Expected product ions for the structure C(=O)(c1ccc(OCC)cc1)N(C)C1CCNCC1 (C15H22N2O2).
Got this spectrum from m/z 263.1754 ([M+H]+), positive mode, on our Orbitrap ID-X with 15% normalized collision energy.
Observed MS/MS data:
84.0807 19 (C5H10N+) / 149.0596 78 (C9H9O2+) / 180.1019 19 (C10H14NO2+) / 263.1752 100 (C15H23N2O2+)
